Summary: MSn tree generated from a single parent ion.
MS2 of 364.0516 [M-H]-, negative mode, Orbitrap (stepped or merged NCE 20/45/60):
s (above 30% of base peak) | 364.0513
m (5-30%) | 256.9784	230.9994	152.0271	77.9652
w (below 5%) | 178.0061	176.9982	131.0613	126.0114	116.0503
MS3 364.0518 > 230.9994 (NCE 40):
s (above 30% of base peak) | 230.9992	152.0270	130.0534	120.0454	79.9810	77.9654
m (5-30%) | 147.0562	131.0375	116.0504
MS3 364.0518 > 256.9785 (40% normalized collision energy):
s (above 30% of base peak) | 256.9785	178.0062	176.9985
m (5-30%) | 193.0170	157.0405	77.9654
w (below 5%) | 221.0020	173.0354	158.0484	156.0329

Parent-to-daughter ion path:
C16H15ClN3O3S- -(C8H7NO)-> C8H8ClN2O2S-
C16H15ClN3O3S- -(C7H9N)-> C9H6ClN2O3S-
Q: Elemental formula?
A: C16H16ClN3O3S
Q: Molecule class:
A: Organoheterocyclic compounds > Diazanaphthalenes > Benzodiazines
Q: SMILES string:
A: Cc1ccccc1N1C(=O)c2cc(S(N)(=O)=O)c(Cl)cc2NC1C
Q: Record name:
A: BIDD:GT0410
